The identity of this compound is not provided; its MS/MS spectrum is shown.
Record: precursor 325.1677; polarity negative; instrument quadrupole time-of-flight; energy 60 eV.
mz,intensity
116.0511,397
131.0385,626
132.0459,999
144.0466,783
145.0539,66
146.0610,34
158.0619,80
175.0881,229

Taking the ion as [M-H]-, the neutral mass is 325.1677 + 1.0073 = 326.1750 Da.
Taking C18H22N4O2 from the 33 candidates at 10 ppm (+2.1 ppm error, RDBE 10).
Candidate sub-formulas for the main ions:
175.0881 C10H11N2O-, loss of C8H10N2O
158.0619 C10H8NO-, loss of C8H13N3O
146.0610 C9H8NO-, loss of C9H13N3O
144.0466 C9H6NO-, loss of C9H15N3O
132.0459 C8H6NO-, loss of C10H15N3O
116.0511 C8H6N-, loss of C10H15N3O2
Annotation: Cc1nn(C)c(C)c1CC(=O)NCCN1C(=O)Cc2ccccc21, C18H22N4O2
